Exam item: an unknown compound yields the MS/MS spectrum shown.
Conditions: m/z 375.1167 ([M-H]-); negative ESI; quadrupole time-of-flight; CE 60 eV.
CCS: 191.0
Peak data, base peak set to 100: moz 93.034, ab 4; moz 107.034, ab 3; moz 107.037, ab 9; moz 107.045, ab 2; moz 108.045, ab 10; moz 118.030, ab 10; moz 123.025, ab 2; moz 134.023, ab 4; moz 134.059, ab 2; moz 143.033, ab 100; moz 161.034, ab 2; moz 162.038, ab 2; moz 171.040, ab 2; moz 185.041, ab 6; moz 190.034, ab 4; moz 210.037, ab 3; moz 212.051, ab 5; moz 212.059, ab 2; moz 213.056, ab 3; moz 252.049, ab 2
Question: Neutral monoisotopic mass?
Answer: 376.1235
Question: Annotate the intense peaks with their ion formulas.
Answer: 210.037 C10H6F2NO2-, 143.033 C7H5F2O-, 134.023 C7H4NO2-, 118.030 C7H4NO-, 108.045 C6H6NO-, 107.037 C6H5NO-, 93.034 C6H5O-
Question: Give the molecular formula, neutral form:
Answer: C19H18F2N2O4
Question: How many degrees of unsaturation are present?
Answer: 11
Question: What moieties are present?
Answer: amide; lactam; methoxy; benzene ring
Question: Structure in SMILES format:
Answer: COc1ccccc1N1CCC(NC(=O)c2ccc(OC(F)F)cc2)C1=O
